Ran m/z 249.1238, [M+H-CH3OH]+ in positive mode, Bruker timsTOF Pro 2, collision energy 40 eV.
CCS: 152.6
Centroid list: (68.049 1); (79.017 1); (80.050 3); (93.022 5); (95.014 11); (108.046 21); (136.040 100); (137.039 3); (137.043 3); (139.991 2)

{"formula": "C14H20N2O4", "smiles": "O(C)CCC1COCCN1C(=O)c1ccc(OC)nc1", "name": "3-(2-methoxyethyl)-4-(6-methoxypyridine-3-carbonyl)morpholine"}
